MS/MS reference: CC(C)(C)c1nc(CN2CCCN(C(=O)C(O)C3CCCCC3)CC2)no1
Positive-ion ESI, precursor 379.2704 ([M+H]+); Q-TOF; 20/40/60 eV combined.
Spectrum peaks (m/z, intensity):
pico 379.272 intens. 84
pico 253.192 intens. 100
pico 239.187 intens. 4
pico 210.150 intens. 51
pico 198.150 intens. 7
pico 166.124 intens. 3
pico 113.108 intens. 34
pico 98.061 intens. 7
pico 95.087 intens. 8
pico 84.082 intens. 2
